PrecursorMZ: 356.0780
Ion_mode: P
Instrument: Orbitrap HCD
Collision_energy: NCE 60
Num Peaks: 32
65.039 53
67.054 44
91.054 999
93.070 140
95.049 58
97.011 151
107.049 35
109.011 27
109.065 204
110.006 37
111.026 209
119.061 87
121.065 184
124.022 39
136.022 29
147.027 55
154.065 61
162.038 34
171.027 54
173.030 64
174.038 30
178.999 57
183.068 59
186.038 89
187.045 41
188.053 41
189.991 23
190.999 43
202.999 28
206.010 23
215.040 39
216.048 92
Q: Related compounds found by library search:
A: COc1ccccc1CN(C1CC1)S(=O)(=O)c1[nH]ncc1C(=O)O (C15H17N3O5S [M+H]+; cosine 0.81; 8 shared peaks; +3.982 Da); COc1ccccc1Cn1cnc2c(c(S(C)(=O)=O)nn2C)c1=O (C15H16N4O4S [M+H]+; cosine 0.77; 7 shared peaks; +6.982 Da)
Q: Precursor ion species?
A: [M+H-H2O]+
Q: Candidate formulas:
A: C19H19NO3S2 (+1.7 ppm), C9H17F5N3O5P (-3.5 ppm), C8H19ClF3N5O4S (+3.9 ppm); 68 CHNOPSFCl formulas within 5 ppm
Q: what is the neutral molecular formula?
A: C19H19NO3S2
Q: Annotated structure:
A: Cc1ccccc1OCC(=O)NCC(O)(c1cccs1)c1cccs1
